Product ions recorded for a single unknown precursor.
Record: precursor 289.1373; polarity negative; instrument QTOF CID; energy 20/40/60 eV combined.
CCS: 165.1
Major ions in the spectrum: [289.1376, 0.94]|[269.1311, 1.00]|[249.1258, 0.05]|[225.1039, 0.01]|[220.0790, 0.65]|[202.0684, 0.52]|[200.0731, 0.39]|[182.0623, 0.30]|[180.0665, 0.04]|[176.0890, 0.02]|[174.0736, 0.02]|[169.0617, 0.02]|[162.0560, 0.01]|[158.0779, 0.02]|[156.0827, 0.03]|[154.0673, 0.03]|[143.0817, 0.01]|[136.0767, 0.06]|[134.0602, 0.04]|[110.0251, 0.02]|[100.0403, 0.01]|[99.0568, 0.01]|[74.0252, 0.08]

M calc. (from [M-H]-): 289.1373 + 1.0073 = 290.1446 Da
Of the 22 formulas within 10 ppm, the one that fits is C13H20F2N2O3 (+1.3 ppm, RDBE 4).
Interpretation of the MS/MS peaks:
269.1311 C13H18FN2O3-, loss of hydrogen fluoride (FH)
249.1258 C13H17N2O3-, loss of F2H2
220.0790 C9H12F2NO3-, loss of C4H7N
202.0684 C9H10F2NO2-, loss of morpholine (C4H9NO)
182.0623 C9H9FNO2-, loss of C4H10FNO
180.0665 C9H10NO3-, loss of C4H9F2N
136.0767 C8H10NO-, loss of C5H9F2NO2
Fragmentation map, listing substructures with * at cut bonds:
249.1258 *C1(*)CCC(C(=O)NCC(=O)N2CCOCC2)CC1
202.0684 *C(=O)CNC(=O)C1CCC(F)(F)CC1
Spectrum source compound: O=C(NCC(=O)N1CCOCC1)C1CCC(F)(F)CC1, C13H20F2N2O3.
